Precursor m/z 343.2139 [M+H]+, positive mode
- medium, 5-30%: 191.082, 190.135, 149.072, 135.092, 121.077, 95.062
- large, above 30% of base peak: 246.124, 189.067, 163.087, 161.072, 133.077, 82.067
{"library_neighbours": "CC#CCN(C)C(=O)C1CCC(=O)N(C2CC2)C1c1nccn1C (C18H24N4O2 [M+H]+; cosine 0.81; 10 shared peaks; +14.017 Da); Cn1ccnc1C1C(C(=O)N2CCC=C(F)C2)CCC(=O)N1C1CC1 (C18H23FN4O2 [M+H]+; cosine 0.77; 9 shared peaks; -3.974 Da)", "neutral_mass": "342.2056", "formula": "C19H26N4O2", "fragments": "189.067 C10H9N2O2+, 161.072 C9H9N2O+, 133.077 C8H9N2+", "groups": "amide; lactam; imidazole", "smiles": "CC1=CCN(C(=O)C2CCC(=O)N(C3CC3)C2c2nccn2C)CC1", "instrument": "Bruker timsTOF Pro 2", "collision_energy": "40 eV", "ccs": "183.0"}
